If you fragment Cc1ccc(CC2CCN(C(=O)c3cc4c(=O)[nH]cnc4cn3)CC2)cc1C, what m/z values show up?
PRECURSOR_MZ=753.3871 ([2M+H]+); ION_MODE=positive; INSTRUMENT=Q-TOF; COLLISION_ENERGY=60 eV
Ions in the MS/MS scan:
strong (>30%): 377.198
medium (5-30%): 146.035 174.031
weak (<5%): 204.175
